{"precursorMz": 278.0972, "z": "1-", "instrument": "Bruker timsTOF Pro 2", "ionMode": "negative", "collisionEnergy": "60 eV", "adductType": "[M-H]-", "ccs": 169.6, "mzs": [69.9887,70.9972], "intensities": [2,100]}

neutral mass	279.1041
formula	C13H17N3O2S
precursor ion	C13H16N3O2S-
smiles	CCc1nc(C)c(C(=O)NCc2c(C)noc2C)s1
